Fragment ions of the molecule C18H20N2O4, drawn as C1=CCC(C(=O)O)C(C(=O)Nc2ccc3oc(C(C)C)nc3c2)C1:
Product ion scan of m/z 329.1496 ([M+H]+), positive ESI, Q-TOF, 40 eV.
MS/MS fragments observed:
dominant | 175.0873	177.1027	203.0825	257.0933
intermediate | 79.0542	81.0698	214.0868	311.1396
